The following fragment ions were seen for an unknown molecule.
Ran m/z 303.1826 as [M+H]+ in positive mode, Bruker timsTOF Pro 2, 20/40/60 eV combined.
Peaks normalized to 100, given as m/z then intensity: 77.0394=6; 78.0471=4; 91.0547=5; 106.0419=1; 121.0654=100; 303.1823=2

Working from [M+H]+: M = 303.1826 - 1.0073 = 302.1753 Da.
Elemental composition C16H22N4O2 (+3.5 ppm, RDBE 8), picked from 18 formulas within 10 ppm.
Fragment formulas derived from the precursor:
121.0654 C8H9O+, loss of C8H14N4O; methoxybenzyl
91.0547 C7H7+, loss of C9H16N4O2; benzyl/tropylium
78.0471 C6H6+, loss of C10H17N4O2
77.0394 C6H5+, loss of C10H18N4O2; phenyl
Annotated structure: 1-[(4-methoxyphenyl)methyl]-4-(5-methyl-1,3,4-oxadiazol-2-yl)-1,4-diazepane (C16H22N4O2), COc1ccc(CN2CCCN(c3nnc(C)o3)CC2)cc1
